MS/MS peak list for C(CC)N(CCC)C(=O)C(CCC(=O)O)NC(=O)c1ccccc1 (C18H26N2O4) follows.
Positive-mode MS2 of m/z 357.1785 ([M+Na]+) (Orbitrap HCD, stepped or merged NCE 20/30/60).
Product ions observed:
above 30% of base peak: 256.0582 / 357.1786. 5-30%: 103.0540 / 228.0634. below 5%: 138.0912.
